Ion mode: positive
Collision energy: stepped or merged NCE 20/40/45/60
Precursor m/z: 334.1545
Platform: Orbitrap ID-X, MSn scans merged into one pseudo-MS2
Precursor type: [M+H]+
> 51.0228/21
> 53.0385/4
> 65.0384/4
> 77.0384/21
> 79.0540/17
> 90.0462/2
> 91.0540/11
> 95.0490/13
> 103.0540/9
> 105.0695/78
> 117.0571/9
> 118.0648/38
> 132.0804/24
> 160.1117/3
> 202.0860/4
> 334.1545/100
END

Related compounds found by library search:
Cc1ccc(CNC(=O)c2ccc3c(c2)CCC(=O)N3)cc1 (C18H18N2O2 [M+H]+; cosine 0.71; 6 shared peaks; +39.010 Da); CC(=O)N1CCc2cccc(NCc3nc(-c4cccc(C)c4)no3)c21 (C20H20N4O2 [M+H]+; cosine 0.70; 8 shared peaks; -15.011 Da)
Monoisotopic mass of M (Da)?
333.1477
State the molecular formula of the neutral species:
C20H19N3O2
Resolved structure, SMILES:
COc1c(C#N)cc(C#N)cc1OCCCN1Cc2ccccc2C1
